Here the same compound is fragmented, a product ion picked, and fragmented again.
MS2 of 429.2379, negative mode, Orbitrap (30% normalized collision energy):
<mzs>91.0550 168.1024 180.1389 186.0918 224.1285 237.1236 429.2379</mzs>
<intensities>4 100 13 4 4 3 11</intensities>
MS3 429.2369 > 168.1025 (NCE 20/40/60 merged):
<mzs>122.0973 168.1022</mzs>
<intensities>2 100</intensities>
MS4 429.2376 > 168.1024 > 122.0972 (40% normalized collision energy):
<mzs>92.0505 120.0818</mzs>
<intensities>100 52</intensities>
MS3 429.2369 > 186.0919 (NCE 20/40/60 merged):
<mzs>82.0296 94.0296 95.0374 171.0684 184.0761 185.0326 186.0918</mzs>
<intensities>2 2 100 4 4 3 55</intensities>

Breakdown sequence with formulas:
C24H33N2O5- -(C15H19NO3)-> C9H14NO2- -(CH2O2)-> C8H12N-
C24H33N2O5- -(C12H21NO4)-> C12H12NO-
Q: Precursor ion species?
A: [M-H]-
Q: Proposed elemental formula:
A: C24H34N2O5
Q: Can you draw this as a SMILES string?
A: CCOC(=O)C(CCc1ccccc1)NC(C)C(=O)N1C(C(=O)O)CC2CCCCC21
Q: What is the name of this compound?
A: trandolapril
